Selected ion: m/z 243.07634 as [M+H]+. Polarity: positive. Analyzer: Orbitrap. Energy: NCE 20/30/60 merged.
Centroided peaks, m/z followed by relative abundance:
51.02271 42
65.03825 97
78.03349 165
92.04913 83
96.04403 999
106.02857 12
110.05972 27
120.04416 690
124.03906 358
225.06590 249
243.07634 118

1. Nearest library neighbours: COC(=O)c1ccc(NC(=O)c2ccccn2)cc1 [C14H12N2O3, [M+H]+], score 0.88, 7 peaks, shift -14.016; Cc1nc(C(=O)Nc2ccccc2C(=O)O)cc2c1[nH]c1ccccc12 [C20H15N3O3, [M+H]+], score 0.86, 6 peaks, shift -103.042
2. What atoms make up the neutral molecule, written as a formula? C13H10N2O3
3. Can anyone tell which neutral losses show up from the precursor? H2O (water) to 225.06590
4. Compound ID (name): 4-(pyridine-2-amido)benzoic acid
5. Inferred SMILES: O=C(O)c1ccc(NC(=O)c2ccccn2)cc1
